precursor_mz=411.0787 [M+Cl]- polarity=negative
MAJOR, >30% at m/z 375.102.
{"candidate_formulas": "C18H20N2O5S (0.0 ppm), C24H18F2S (-1.1 ppm), C11H17F5N6OS (-3.1 ppm), C16H17ClF4N4 (+4.0 ppm), C15H27ClF2O2S2 (-4.3 ppm); 72 CHNOPSFCl formulas within 5 ppm", "formula": "C18H20N2O5S", "fragments": "375.102 C18H19N2O5S-", "smiles": "O1COc2ccc(C(=O)Nc3ccc(S(=O)(=O)N(CC)CC)cc3)cc21", "instrument": "Orbitrap ID-X", "collision_energy": "20% (normalized)"}
